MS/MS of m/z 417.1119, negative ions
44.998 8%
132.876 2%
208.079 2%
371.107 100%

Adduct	[M+HCOO]-
Formula	C19H20N2O4S
Groups	amide, benzene ring, thiophene
Name	N5-(2H-1,3-BENZODIOXOL-5-YL)-N2,N2-DIMETHYL-4,5,6,7-TETRAHYDRO-1-BENZOTHIOPHENE-2,5-DICARBOXAMIDE
Smiles	CN(C)C(=O)c1cc2c(s1)CCC(C(=O)Nc1ccc3c(c1)OCO3)C2
Instrument	Orbitrap ID-X
Collision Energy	NCE 20%
